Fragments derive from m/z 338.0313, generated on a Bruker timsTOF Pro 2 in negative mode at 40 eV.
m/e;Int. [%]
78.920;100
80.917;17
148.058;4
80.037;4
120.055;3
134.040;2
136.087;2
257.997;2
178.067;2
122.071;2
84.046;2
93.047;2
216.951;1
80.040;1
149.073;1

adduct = [M-H]-
fragments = 80.037 C4H4N2-, 78.920 Br-
formula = C14H15BrFN3O
smiles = Fc1ccc(C2CN(Cc3ncc[nH]3)CCO2)cc1Br
